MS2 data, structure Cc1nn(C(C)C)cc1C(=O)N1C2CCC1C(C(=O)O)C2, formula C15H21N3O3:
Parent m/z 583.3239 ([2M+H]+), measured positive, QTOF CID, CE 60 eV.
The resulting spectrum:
292.166 (30, C15H22N3O3+), 250.119 (19, C12H16N3O3+), 151.087 (100, C8H11N2O+), 142.087 (11, C7H12NO2+), 124.076 (5, C7H10NO+), 122.061 (2, C7H8NO+), 109.040 (26, C5H5N2O+)
Ion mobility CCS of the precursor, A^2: 227.4
